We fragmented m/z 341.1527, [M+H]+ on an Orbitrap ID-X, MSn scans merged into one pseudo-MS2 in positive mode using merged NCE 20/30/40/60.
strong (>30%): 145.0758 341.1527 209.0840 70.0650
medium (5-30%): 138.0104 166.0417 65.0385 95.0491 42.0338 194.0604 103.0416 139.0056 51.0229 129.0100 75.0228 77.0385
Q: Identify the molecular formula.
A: C19H21ClN4
Q: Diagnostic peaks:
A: 77.0385 = phenyl
Q: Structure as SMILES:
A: C1CN(c2cccc(Cl)c2)CCN1Cc1nc2ccccc2n1C
